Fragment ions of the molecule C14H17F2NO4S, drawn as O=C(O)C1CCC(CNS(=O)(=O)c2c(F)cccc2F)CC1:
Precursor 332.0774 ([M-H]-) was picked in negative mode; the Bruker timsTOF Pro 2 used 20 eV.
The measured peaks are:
Large: 312.0724 [C14H15FNO4S-] 332.0784 [C14H16F2NO4S-] | Medium: 158.9920 [C6H4FO2S-] 171.9877 [C6H3FNO2S-] 191.9937 [C6H4F2NO2S-] 248.1091 | Small: 113.0205 [C6H3F2-] 154.0867 [C8H12NO2-] 204.1190 218.0499 [C8H12NO4S-] 268.0820
CCS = 174.4
